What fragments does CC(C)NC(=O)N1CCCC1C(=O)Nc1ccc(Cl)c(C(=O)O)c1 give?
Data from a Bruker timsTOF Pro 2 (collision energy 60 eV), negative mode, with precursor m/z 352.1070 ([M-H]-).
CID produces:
#Product m/z,abundance,label
90.035,0.322,C6H4N-
126.011,0.212,C6H5ClN-
137.073,0.628,
147.056,0.022,C8H7N2O-
187.088,1.000,C11H11N2O-
195.034,0.026,C9H8ClN2O-
CCS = 184.0
